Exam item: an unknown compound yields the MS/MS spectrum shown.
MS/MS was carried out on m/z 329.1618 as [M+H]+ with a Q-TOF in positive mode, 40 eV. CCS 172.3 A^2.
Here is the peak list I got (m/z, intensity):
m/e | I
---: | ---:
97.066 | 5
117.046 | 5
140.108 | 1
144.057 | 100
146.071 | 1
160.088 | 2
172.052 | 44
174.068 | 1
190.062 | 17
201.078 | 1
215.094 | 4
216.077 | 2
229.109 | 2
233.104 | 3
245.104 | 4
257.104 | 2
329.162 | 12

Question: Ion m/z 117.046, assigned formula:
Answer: C7H5N2+
Question: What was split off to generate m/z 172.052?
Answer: C8H15NO2
Question: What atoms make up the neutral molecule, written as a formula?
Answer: C17H20N4O3
Question: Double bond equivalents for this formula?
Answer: 10
Question: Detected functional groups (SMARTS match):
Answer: amide, pyridine, morpholine, imidazole
Question: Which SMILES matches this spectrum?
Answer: O=C(c1ccnc(-c2ncc[nH]2)c1)N1CCOC(C2CCCO2)C1
